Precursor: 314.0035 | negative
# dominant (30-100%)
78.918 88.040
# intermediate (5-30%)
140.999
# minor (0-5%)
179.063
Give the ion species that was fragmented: [M-H]-. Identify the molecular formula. C12H14BrNO4. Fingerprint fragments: 78.918 = bromide. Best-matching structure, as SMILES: Brc1cccc(C(CC(=O)O)NC(=O)COC)c1. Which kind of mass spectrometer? Bruker timsTOF Pro 2. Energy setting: 60 eV. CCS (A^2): 176.8.
